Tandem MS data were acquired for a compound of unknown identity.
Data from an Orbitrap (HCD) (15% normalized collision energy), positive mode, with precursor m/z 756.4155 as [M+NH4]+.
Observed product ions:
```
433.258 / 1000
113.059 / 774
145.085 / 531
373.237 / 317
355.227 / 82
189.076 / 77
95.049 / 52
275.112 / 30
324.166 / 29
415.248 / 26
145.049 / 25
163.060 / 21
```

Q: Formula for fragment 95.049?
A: C6H7O+
Q: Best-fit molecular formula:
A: C38H58O14
Q: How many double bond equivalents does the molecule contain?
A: 10
Q: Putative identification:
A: Urechitoxin
Q: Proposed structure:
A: COC1CC(OC2CCC3(C)C(CCC4C3CCC3(C)C(C5=CC(=O)OC5)C(OC(C)=O)CC43O)C2)OC(C)C1OC1OC(CO)C(O)C(O)C1O
